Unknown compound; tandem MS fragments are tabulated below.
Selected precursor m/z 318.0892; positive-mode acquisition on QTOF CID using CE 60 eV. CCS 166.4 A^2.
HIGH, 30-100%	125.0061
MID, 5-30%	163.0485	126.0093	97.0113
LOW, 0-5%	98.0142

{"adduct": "[M+H]+", "formula": "C13H14F3N3OS", "smiles": "Cc1ccsc1C(=O)N(C)Cc1nccn1CC(F)(F)F"}
